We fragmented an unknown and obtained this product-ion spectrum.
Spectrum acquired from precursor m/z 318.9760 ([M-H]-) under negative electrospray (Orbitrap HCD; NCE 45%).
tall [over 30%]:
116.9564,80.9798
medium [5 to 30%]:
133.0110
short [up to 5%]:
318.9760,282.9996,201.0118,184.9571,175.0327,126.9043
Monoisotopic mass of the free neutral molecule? 319.9845. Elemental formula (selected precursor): C14H8ClN2OS2-. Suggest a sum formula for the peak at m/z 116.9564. C4H2ClS-. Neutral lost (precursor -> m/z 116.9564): C10H6N2OS. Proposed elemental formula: C14H9ClN2OS2. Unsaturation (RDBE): 11. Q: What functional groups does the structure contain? amide; benzene ring; thiophene; thiazole; aryl chloride. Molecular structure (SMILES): O=C(Nc1nc(-c2ccccc2)cs1)c1ccc(Cl)s1.
